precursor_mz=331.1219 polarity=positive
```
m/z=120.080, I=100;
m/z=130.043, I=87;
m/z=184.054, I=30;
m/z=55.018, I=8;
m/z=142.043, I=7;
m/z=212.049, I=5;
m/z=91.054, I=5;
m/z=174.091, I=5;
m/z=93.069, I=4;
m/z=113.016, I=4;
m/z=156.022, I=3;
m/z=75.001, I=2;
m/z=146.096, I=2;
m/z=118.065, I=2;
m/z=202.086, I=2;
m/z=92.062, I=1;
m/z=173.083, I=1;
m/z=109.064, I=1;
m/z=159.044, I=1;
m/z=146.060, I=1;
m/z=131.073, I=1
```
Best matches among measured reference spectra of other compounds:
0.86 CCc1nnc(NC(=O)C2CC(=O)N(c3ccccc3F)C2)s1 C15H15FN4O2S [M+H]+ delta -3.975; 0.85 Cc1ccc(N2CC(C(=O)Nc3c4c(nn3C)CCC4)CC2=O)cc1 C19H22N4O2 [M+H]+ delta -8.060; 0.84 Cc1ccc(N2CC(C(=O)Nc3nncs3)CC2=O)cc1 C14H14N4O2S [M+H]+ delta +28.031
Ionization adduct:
[M+H]+
What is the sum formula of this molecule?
C16H18N4O2S
Interpreted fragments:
184.054 C7H10N3OS+, 130.043 C4H8N3S+, 120.080 C8H10N+
Neutral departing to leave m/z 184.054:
C9H9NO
What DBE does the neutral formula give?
10
Proposed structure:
CCc1nnc(NC(=O)C2CC(=O)N(c3cccc(C)c3)C2)s1
Exam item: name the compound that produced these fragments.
N-(5-ethyl-1,3,4-thiadiazol-2-yl)-1-(3-methylphenyl)-5-oxopyrrolidine-3-carboxamide
Instrument:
Orbitrap ID-X
CE:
NCE 60
